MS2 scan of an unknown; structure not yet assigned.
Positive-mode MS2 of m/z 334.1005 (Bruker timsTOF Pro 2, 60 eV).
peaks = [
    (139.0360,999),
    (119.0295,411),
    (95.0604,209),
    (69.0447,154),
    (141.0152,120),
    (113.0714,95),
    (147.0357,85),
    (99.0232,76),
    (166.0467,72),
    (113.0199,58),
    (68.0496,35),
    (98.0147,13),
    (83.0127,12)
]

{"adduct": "[M+H]+", "formula": "C16H13F2N3O3", "groups": "ester, benzene ring, pyrazole, aryl fluoride", "name": "2-(1H-pyrazol-1-yl)ethyl 2-[2-(3,4-difluorophenyl)-1,3-oxazol-4-yl]acetate", "smiles": "O=C(Cc1coc(-c2ccc(F)c(F)c2)n1)OCCn1cccn1"}
